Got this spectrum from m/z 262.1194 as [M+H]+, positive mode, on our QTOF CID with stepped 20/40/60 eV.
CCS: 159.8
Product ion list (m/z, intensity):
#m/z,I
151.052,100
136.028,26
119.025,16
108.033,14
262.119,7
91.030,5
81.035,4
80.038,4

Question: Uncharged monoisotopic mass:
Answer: 261.1113
Question: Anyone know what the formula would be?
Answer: C13H15N3O3
Question: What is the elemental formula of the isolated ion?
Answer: C13H16N3O3+
Question: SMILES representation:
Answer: c1ccc(CN(C)C(=O)Nc2ccc(OC)nc2)o1
